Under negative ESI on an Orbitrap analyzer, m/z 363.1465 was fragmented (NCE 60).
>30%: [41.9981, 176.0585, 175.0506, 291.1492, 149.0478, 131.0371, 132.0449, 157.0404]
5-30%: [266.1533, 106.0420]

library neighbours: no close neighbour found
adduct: [M+Cl]-
candidate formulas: C14H25ClN6O (-2.2 ppm), C12H29N2O6P (+2.4 ppm), C17H23F3N2O (+2.6 ppm), C9H22F2N8O3 (-3.6 ppm), C19H24N2O3 (-4.9 ppm); 18 CHNOPSFCl formulas within 5 ppm
formula: C19H24N2O3
fragments: 176.0585 C9H8N2O2-, 175.0506 C9H7N2O2-, 157.0404 C9H5N2O-, 132.0449 C8H6NO-, 41.9981 CNO-
diagnostic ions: 41.9981 = cyanate
rdbe: 9
smiles: CC(CCc1ccccc1)NCC(O)c1ccc(O)c(C(N)=O)c1
name: labetalol
